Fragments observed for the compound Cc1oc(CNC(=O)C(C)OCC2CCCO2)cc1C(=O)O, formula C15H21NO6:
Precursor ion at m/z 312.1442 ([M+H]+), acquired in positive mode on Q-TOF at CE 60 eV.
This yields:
79.0183 (12)
85.0648 (5)
93.0339 (22)
121.0292 (100)
139.0411 (21)
